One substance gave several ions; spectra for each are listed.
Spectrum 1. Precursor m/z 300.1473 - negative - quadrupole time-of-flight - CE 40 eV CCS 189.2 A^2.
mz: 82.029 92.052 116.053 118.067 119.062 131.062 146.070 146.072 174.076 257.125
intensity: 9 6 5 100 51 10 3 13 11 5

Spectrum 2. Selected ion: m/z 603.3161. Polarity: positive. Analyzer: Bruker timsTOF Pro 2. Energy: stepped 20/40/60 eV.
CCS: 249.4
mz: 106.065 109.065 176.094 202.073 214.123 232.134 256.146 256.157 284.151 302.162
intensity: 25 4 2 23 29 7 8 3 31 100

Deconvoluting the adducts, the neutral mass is 301.1546 from 300.1473 as [M-H]-, 301.1544 from 603.3161 as [2M+H]+.
Formula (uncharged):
C15H19N5O2
Major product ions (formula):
from the [2M+H]+ precursor, 302.162 C15H20N5O2+; 284.151 C15H18N5O+; 214.123 C14H16NO+; 202.073 C9H8N5O+; 106.065 C7H8N+
Elucidated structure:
O=C(Nc1ccc(Cc2nnn[nH]2)cc1)C1(O)CCCCC1
